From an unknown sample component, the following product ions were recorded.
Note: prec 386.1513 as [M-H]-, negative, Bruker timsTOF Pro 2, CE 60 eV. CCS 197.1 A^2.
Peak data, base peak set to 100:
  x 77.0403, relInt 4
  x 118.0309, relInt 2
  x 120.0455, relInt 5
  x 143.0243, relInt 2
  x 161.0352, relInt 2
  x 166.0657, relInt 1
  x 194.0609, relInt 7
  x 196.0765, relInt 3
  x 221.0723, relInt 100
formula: C23H21N3O3
smiles: O=C(NCCNC(=O)c1ccccc1NC(=O)c1ccccc1)c1ccccc1
